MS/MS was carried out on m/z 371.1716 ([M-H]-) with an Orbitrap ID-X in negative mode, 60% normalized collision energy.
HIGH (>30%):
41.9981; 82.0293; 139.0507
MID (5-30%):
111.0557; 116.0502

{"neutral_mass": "372.1798", "fragments": "139.0507 C6H7N2O2-; 116.0502 C8H6N-; 111.0557 C5H7N2O-; 41.9981 CNO-", "formula": "C19H24N4O4", "rdbe": "10", "smiles": "CC(C)C(NC(=O)c1ccccc1)C(=O)NCc1cc(=O)n(C)c(=O)n1C"}
